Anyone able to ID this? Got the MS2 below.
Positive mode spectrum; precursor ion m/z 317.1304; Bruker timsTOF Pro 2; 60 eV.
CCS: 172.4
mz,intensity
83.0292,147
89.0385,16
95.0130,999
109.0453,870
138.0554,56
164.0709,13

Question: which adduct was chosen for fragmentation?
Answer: [M+H]+
Question: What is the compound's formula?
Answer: C17H17FN2O3
Question: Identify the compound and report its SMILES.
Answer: N1(C(=O)Cc2ccccc2F)CCN(C(=O)c2ccco2)CC1
